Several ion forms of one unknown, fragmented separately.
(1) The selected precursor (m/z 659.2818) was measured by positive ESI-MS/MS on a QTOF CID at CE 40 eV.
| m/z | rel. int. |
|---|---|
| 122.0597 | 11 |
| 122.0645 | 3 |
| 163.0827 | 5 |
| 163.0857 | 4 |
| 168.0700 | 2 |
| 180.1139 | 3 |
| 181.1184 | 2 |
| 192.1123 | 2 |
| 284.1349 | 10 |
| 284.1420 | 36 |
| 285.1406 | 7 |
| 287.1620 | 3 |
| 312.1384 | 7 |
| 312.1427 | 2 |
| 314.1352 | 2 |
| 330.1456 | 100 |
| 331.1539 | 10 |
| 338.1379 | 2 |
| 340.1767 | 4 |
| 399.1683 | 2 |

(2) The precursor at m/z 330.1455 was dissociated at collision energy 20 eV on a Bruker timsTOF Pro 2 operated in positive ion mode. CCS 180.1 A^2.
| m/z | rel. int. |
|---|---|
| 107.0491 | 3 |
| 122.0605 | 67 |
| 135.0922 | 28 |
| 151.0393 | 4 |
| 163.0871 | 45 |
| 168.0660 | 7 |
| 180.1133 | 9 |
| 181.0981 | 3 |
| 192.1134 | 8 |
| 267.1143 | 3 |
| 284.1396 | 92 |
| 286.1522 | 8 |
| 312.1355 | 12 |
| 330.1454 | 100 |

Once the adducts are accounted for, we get 329.1373 from 659.2818 as [2M+H]+, 329.1382 from 330.1455 as [M+H]+.
What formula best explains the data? C17H19N3O4
Fragment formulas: from the [M+H]+ precursor, 312.1355 C17H18N3O3+; 284.1396 C16H18N3O2+; 163.0871 C9H11N2O+; 135.0922 C8H11N2+; 122.0605 C7H8NO+
Connectivity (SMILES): O=C(O)C1c2ccoc2CCN1C(=O)Cc1n[nH]c2c1CCCC2
